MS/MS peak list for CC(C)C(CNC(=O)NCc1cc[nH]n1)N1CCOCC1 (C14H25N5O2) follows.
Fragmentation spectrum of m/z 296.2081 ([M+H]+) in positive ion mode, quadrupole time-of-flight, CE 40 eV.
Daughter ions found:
STRONG, >30%: 81.0447 [C4H5N2+]; 88.0755 [C4H10NO+]; 199.1446 [C10H19N2O2+]
MEDIUM, 5-30%: 70.0654 [C4H8N+]; 98.0713 [C4H8N3+]; 100.0759 [C5H10NO+]; 124.0509 [C5H6N3O+]
WEAK, <5%: 70.0286 [C3H4NO+]; 83.0489 [C5H7O+]; 86.0964 [C5H12N+]; 114.0550; 156.1379 [C9H18NO+]
CCS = 169.3
